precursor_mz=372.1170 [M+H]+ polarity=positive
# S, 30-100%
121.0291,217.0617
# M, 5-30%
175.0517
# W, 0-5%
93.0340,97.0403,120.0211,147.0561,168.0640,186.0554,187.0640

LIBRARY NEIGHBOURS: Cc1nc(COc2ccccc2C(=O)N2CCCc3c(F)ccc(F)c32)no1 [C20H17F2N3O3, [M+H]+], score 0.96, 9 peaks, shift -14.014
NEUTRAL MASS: 371.1093
CANDIDATE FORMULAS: C16H16F3N3O4 (+1.2 ppm), C9H13F4N9O3 (+5.3 ppm), C16H22ClN3O3S (+7.2 ppm), C14H24ClF2N3S2 (+7.8 ppm); 113 CHNOPSFCl formulas within 10 ppm
FORMULA: C16H16F3N3O4
SMILES: Cc1nc(COc2ccccc2C(=O)N2CCC(O)(C(F)(F)F)C2)no1
INSTRUMENT: Bruker timsTOF Pro 2
COLLISION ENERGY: 40 eV
CCS: 177.9
